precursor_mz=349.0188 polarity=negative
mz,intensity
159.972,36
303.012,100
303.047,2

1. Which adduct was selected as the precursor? [M+HCOO]-
2. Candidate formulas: C12H14Cl2N2OS (+0.7 ppm), C10H7ClF6N2 (+1.3 ppm), C8H13ClO10 (+2.9 ppm); 40 CHNOPSFCl formulas within 5 ppm
3. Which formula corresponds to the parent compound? C12H14Cl2N2OS
4. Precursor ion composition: C13H15Cl2N2O3S-
5. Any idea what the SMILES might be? S=C(NCC1CCCO1)Nc1ccc(Cl)c(Cl)c1
6. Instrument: Orbitrap ID-X
7. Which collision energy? NCE 20%
